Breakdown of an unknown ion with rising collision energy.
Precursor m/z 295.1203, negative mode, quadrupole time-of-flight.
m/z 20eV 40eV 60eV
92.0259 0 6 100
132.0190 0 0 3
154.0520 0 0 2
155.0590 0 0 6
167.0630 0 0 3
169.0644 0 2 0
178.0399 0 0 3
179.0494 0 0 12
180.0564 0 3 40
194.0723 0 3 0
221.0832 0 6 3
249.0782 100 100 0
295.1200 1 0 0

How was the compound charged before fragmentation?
[M-H]-
Elemental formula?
C16H16N4O2
Translate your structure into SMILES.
CCOC(=O)Nc1c(-c2ccc(C)cc2)nc2ncccn12
